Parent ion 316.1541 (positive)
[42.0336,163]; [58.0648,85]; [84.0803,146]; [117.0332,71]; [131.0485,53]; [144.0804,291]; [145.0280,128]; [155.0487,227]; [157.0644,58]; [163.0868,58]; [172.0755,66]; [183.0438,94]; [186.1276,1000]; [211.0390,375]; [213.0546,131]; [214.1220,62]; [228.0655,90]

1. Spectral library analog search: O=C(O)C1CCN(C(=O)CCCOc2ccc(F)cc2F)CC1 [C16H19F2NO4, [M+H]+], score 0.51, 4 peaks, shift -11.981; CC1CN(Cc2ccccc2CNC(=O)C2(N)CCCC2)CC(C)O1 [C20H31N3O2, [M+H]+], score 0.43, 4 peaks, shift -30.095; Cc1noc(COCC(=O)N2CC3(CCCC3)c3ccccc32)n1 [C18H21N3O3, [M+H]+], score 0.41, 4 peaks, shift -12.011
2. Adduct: [M+H]+
3. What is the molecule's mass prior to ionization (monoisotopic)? 315.1471
4. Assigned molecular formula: C18H21NO4
5. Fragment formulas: 228.0655 C13H10NO3+; 214.1220 C14H16NO+; 213.0546 C13H9O3+; 211.0390 C13H7O3+; 186.1276 C13H16N+; 183.0438 C12H7O2+; 172.0755 C11H10NO+; 145.0280 C9H5O2+
6. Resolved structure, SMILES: c1cccc(-c2c(O)c(C(=O)OCC)c(C)n(CCC)c2=O)c1
7. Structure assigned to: ethyl 4-hydroxy-2-methyl-6-oxo-5-phenyl-1-propyl-1,6-dihydro-3-pyridinecarboxylate
8. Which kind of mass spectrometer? Orbitrap ID-X
9. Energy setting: NCE 60
